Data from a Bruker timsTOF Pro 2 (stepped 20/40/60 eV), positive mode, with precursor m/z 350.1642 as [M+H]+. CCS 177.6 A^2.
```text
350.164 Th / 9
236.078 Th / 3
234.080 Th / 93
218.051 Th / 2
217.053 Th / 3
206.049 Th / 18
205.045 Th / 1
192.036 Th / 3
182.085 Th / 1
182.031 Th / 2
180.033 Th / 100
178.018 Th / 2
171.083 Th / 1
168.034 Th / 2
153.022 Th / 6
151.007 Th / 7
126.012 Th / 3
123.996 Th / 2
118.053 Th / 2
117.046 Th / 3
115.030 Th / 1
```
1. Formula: C18H24ClN3O2
2. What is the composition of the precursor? C18H25ClN3O2+
3. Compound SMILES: Cc1c(Cl)cnc(N2CCC(OCC3CCCCO3)CC2)c1C#N
